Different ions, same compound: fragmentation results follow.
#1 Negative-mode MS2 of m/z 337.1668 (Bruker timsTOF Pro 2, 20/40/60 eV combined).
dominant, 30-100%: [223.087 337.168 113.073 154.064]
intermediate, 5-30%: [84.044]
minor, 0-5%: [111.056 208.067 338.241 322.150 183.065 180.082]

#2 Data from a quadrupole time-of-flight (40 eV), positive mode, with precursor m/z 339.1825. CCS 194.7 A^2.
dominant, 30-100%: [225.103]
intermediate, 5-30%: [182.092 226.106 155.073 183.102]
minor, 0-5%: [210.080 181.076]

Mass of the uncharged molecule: 338.1741 from 337.1668 as [M-H]-, 338.1752 from 339.1825 as [M+H]+.
Neutral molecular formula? C19H22N4O2
Product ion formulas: from the [M+H]+ precursor, 225.103 C14H13N2O+; 210.080 C13H10N2O+; 183.102 C8H13N3O2+; 182.092 C8H12N3O2+; 155.073 C11H9N+
Write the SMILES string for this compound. CC(NC(=O)N1CCNC(=O)C1C)c1ccc(-c2ccncc2)cc1
